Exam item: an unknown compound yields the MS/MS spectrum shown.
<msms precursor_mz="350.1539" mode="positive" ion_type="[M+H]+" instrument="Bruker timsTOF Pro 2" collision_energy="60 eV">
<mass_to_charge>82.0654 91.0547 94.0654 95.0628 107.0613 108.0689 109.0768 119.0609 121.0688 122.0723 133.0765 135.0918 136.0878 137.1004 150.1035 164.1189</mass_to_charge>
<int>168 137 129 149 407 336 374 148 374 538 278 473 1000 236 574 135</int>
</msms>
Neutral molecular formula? C17H23N3O3S
Identify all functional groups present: methoxy; sulfonamide; benzene ring; pyrazole
Output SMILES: COc1cccc(CS(=O)(=O)N(C)C2CCCc3c2cnn3C)c1
